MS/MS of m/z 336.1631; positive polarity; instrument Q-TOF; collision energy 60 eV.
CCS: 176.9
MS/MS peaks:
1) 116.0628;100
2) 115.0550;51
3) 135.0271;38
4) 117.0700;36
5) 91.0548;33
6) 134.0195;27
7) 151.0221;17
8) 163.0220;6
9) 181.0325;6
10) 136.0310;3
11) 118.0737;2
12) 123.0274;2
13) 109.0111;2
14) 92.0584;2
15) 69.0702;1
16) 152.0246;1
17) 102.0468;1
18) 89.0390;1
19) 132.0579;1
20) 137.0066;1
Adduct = [M+H]+
Neutral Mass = 335.1555
Precursor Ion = C18H26NO3S+
Formula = C18H25NO3S
Smiles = CC1CCCC(C)C1NC(=O)C1CCS(=O)(=O)c2ccccc21
